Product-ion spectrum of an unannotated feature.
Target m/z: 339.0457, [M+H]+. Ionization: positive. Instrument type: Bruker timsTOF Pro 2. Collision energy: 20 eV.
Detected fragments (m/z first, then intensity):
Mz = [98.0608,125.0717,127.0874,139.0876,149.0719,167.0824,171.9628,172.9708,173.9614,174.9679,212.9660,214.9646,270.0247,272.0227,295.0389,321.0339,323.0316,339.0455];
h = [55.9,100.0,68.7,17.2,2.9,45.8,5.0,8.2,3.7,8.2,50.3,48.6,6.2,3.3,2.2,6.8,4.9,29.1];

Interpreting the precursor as [M+H]+ gives M = 339.0457 - 1.0073, i.e. 338.0384 Da.
Allowing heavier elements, C13H15BrN4O2 fits at +1.7 ppm (RDBE 8).
Going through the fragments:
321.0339 C13H14BrN4O+, loss of water (H2O)
212.9660 C7H6BrN2O+, loss of C6H10N2O
172.9708 C5H6BrN2+, loss of C8H10N2O2
167.0824 C8H11N2O2+, loss of C5H5BrN2
139.0876 C7H11N2O+, loss of C6H5BrN2O
127.0874 C6H11N2O+, loss of C7H5BrN2O
125.0717 C6H9N2O+, loss of C7H7BrN2O
In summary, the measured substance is C(=O)(COc1c(C)nn(C)c1C)Nc1ncccc1Br, of composition C13H15BrN4O2.
